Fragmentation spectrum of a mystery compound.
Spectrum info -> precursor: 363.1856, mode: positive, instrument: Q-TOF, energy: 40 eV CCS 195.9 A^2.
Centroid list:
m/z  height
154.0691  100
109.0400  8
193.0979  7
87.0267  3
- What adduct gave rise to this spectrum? [M+H]+
- What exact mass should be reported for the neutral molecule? 362.1776
- Which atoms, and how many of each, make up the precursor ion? C18H27N4O2S+
- Interpreted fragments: 193.0979 C10H13N2O2+, 154.0691 C8H12NS+, 109.0400 C5H5N2O+
- What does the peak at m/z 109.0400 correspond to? C5H5N2O+
- The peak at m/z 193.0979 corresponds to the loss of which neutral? C8H14N2S
- Identify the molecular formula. C18H26N4O2S
- Rings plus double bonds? 8
- Groups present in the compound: amide, pyrazole, thiazole
- Please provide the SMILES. Cc1nc(C(C)(C)NC(=O)c2cnn(C3CCOCC3)c2C)sc1C
